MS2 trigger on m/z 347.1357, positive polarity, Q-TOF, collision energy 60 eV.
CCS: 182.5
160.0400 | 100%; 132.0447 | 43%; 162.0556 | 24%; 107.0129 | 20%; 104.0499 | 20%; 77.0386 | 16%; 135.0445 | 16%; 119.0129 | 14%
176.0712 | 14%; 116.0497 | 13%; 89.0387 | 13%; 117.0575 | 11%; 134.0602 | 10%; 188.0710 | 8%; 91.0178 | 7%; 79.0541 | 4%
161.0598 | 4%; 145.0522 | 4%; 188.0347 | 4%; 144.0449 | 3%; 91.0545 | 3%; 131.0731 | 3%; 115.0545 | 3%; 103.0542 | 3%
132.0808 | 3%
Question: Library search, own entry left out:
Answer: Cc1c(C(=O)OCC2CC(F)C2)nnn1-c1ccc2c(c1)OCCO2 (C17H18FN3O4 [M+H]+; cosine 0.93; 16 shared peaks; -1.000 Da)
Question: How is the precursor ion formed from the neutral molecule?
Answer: [M+H]+
Question: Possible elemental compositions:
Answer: C16H18N4O5 (+2.0 ppm), C14H23FN4OS2 (-3.8 ppm), C18H25Cl2FO (+5.1 ppm), C13H28ClFN2OS2 (-9.1 ppm); 78 CHNOPSFCl formulas within 10 ppm
Question: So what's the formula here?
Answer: C16H18N4O5
Question: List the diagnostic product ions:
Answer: 77.0386 = phenyl
Question: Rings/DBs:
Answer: 10
Question: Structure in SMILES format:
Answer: Cc1c(C(=O)OCC(=O)N(C)C)nnn1-c1ccc2c(c1)OCCO2
